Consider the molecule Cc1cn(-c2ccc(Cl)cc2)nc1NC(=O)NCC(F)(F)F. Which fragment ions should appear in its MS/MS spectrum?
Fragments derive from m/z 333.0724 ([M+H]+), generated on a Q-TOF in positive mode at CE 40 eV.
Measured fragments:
|| m/z || intensidad ||
|| 234.0436 || 1.00 ||
|| 206.0487 || 0.21 ||
|| 199.0745 || 0.06 ||
|| 191.0377 || 0.17 ||
|| 171.0798 || 0.07 ||
|| 164.0267 || 0.11 ||
|| 156.0684 || 0.11 ||
|| 155.0614 || 0.15 ||
|| 153.0217 || 0.07 ||
|| 131.0736 || 0.13 ||
|| 130.0662 || 0.06 ||
|| 100.0378 || 0.07 ||
